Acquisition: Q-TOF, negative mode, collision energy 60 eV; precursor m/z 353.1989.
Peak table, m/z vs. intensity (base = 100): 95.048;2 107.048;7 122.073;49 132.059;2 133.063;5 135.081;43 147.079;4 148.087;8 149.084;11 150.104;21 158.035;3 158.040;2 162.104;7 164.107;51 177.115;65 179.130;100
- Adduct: [M-H]-
- Identify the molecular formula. C20H26N4O2
- Output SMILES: CCc1nc(C2CCN(C(=O)C3CC3c3cccc(OC)c3)CC2)n[nH]1
